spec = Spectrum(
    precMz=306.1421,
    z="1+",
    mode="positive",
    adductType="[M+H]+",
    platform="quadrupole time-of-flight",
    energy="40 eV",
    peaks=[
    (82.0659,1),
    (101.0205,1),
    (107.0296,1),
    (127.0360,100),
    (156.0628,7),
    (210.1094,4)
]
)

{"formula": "C16H17F2N3O", "smiles": "c1cnc(OC2CCN(Cc3c(F)cccc3F)CC2)cn1"}
